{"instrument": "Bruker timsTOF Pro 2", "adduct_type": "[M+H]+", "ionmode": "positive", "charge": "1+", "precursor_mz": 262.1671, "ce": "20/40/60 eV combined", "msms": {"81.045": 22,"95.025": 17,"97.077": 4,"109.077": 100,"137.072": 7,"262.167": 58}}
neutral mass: 261.1590
precursor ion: C13H20N5O+
fragments: 137.072 C7H9N2O+; 109.077 C6H9N2+; 97.077 C5H9N2+; 95.025 C4H3N2O+; 81.045 C4H5N2+
formula: C13H19N5O
rdbe: 7
groups: amide, imidazole, pyrazole
smiles: CCn1ccnc1CNC(=O)c1ccn(C(C)C)n1
